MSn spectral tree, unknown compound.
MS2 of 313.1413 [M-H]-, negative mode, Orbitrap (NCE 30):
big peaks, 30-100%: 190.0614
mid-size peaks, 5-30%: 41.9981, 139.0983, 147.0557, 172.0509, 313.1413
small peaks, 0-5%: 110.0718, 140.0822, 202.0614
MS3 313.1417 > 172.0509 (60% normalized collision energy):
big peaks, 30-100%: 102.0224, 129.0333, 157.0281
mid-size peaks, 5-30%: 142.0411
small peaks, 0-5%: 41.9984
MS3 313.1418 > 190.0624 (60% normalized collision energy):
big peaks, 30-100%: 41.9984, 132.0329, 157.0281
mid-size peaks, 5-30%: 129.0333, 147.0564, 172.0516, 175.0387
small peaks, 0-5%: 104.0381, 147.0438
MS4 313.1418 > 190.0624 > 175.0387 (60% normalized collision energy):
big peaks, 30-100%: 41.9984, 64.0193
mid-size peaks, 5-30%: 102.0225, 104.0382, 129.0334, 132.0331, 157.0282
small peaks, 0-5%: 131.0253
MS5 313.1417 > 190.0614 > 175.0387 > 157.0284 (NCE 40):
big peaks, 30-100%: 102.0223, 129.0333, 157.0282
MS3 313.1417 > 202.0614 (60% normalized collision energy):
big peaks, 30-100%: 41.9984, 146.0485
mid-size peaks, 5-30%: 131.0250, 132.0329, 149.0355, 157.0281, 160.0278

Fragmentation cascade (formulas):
C15H17N6O2- -(C6H11N3O)-> C9H6N3O-
C15H17N6O2- -(C6H9N3)-> C9H8N3O2- -(CH3)-> C8H5N3O2- -(H2O)-> C8H3N3O-
C15H17N6O2- -(C5H9N3)-> C10H8N3O2-
1. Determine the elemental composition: C15H18N6O2
2. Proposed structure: c12ccc(C(=O)NCc3nc(C(C)C)n[nH]3)cc1n(C)c(=O)[nH]2
